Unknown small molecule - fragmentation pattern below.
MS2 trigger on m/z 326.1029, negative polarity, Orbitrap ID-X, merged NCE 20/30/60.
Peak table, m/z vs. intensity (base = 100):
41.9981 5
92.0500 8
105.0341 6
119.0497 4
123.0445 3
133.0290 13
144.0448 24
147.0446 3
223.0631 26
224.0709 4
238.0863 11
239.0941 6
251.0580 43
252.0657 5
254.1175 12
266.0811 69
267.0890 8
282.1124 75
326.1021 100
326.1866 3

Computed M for [M-H]-: 326.1029 + 1.0073 = 327.1102
5 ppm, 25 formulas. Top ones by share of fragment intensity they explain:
C10H21N3O7S +0.5 ppm, 79%
C16H19F2NO2S -0.9 ppm, 87%
C18H17NO5 -1.5 ppm, 100%
C9H19FN5O5P -1.9 ppm, 80%
C10H19ClFN5O4 -2.4 ppm, 83%
Given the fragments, C18H17NO5 is the most plausible formula (-1.5 ppm; RDBE 11).
Can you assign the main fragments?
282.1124 C17H16NO3-, loss of carbon dioxide (CO2)
267.0890 C16H13NO3-, loss of C2H3O2
266.0811 C16H12NO3-, loss of C2H4O2
254.1175 C16H16NO2-, loss of C2O3
251.0580 C15H9NO3-, loss of C3H7O2
238.0863 C15H12NO2-, loss of C3H4O3
144.0448 C9H6NO-, loss of C9H10O4
133.0290 C8H5O2-, loss of C10H11NO3
92.0500 C6H6N-, loss of C12H10O5
Fragment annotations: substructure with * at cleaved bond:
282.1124 *c1ccccc1NC(=O)C=Cc1ccc(OC)c(OC)c1
144.0448 *C=CC(=O)Nc1ccccc1*
92.0500 *Nc1ccccc1*
What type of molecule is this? Cinnamic acid amides
Identity: tranilast, C18H17NO5, structure COc1ccc(C=CC(=O)Nc2ccccc2C(=O)O)cc1OC.
Isomeric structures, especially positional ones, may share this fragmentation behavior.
